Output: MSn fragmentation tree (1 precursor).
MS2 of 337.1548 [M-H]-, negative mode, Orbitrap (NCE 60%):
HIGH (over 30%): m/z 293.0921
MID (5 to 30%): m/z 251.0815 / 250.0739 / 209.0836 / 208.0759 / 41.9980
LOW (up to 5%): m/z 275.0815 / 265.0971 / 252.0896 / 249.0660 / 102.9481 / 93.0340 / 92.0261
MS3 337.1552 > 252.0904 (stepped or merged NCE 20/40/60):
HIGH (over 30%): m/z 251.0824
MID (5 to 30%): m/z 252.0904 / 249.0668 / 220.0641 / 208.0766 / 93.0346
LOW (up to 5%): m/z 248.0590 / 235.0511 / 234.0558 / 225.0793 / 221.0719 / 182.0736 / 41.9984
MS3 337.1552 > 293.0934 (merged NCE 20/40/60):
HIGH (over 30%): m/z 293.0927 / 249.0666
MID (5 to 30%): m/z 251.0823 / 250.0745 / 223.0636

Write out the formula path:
C20H21N2O3- -(C5H9O)-> C15H12N2O2-
C20H21N2O3- -(C3H8)-> C17H13N2O3-
FORMULA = C20H22N2O3
SMILES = CC(=O)N1CCc2ccc(NC(=O)c3ccc(OC(C)C)cc3)cc21
